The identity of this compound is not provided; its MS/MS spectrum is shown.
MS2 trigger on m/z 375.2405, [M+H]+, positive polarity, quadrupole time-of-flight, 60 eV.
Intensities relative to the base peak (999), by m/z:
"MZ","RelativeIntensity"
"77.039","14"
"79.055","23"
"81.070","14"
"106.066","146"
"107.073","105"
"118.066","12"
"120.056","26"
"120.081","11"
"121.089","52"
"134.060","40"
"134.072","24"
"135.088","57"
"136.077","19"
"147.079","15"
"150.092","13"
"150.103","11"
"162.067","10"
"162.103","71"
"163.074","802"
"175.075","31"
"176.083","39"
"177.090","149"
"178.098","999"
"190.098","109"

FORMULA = C20H30N4O3
SMILES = Cc1cc(C)c2c(OCC(=O)NCC(C)(O)C3CCCCC3)nn(C)c2n1
NAME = N-(2-cyclohexyl-2-hydroxypropyl)-2-({1,4,6-trimethyl-1H-pyrazolo[3,4-b]pyridin-3-yl}oxy)acetamide
